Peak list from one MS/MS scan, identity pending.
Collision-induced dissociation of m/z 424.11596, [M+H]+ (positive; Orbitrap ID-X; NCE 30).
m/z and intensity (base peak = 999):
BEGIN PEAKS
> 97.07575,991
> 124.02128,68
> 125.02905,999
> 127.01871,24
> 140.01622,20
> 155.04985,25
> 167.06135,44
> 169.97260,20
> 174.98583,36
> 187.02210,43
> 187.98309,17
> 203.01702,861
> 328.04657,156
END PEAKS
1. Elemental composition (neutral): C19H22FN3O3S2
2. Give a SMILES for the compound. CCOc1ccc(S(=O)(=O)NCC(c2ccsc2)n2nc(C)cc2C)cc1F
